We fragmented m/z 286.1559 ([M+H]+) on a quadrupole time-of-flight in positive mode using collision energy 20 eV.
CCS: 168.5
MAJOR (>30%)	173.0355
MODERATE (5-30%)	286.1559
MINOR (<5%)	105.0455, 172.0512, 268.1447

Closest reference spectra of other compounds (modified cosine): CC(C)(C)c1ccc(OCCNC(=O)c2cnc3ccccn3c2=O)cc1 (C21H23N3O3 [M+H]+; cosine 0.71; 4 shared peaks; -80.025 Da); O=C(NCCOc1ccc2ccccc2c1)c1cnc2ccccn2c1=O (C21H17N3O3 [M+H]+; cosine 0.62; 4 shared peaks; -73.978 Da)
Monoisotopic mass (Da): 285.1477
Which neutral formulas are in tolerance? C11H22F3N3S (-0.1 ppm), C10H25Cl2N5 (-0.3 ppm), C16H19N3O2 (+3.1 ppm), C11H20ClN7 (+6.1 ppm); 20 CHNOPSFCl formulas within 10 ppm
Molecular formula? C16H19N3O2
Top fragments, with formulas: 173.0355 C9H5N2O2+; 172.0512 C9H6N3O+
Assigned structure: O=C(NCC1CCCCC1)c1cnc2ccccn2c1=O
Which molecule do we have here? N-(cyclohexylmethyl)-4-oxo-4H-pyrido[1,2-a]pyrimidine-3-carboxamide
